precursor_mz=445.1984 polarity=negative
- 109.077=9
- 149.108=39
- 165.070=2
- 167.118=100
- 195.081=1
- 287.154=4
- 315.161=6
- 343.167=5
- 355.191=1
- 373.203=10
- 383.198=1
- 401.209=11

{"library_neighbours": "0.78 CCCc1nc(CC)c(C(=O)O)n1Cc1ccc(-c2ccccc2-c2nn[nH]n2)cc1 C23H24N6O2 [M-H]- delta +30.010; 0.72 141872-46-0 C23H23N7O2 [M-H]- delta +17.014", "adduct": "[M-H]-", "candidate_formulas": "C14H32FN6O7P (+0.6 ppm), C19H26F4N6O2 (+0.8 ppm), C24H26N6O3 (-2.2 ppm), C13H32Cl2N10O3 (+4.7 ppm), C21H27FN6O4 (-4.7 ppm); 87 CHNOPSFCl formulas within 5 ppm", "formula": "C24H26N6O3", "fragments": "401.209 C23H25N6O-; 343.167 C20H19N6-; 167.118 C9H15N2O-; 149.108 C9H13N2-; 109.077 C6H9N2-", "neutral_losses": "CO2 (carbon dioxide) to 401.209", "class": "Benzenoids > Benzene and substituted derivatives > Biphenyls and derivatives", "groups": "carboxylic acid, alcohol, benzene ring, imidazole", "name": "Olmesartan", "smiles": "CCCc1nc(C(C)(C)O)c(C(=O)O)n1Cc1ccc(-c2ccccc2-c2nn[nH]n2)cc1", "instrument": "Orbitrap ID-X", "collision_energy": "30% (normalized)"}
